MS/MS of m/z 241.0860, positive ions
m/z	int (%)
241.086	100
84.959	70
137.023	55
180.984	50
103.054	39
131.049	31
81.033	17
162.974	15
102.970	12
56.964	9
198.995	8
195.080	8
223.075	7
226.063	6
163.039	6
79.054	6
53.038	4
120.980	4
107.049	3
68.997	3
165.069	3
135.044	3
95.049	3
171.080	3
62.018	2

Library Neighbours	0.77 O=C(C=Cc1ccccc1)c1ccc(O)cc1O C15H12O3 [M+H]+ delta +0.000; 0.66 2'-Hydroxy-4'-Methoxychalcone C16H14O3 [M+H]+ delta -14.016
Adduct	[M+H]+
Formula	C15H12O3
Np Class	Shikimates and Phenylpropanoids; Flavonoids; Flavanones
Smiles	O=C1CC(c2ccccc2)Oc2cc(O)ccc21
Name	7-hydroxyflavanone
Reported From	Virola surinamensis, Zuccagnia punctata, Muntingia calabura and others
Instrument	Orbitrap ID-X
Collision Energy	stepped or merged NCE 20/30/60
